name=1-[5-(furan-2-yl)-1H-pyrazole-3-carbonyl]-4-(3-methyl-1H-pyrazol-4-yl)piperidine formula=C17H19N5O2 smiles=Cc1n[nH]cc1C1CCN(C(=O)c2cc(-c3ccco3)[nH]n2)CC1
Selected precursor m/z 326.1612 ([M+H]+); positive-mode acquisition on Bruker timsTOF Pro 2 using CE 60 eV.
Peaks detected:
mz = 161.035 106.029 105.034 77.039 105.045 78.034 133.040 84.081
relative abundance = 1.00 0.97 0.63 0.35 0.18 0.16 0.16 0.04
ann = [C8H5N2O2+] - - - [C6H5N2+] [C5H4N+] [C7H5N2O+] [C5H10N+]
CCS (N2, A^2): 183.7
